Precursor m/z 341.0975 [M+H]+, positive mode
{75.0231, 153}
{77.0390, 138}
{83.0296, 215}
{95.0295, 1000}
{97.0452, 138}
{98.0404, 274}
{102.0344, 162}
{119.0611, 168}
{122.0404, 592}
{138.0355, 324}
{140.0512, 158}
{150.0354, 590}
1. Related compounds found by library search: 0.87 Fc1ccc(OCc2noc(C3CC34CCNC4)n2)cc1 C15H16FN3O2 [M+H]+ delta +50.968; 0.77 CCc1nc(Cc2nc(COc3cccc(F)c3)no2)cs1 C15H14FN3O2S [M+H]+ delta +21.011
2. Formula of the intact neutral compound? C15H17FN2O4S
3. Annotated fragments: 97.0452 C6H6F+, 95.0295 C6H4F+, 83.0296 C5H4F+, 77.0390 C6H5+, 75.0231 C6H3+
4. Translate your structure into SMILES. CS(=O)(=O)CC1(Cc2nc(COc3cccc(F)c3)no2)CC1
5. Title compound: 3-[(3-fluorophenoxy)methyl]-5-{[1-(methanesulfonylmethyl)cyclopropyl]methyl}-1,2,4-oxadiazole
6. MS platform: Bruker timsTOF Pro 2
7. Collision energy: 60 eV
8. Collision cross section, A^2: 171.7
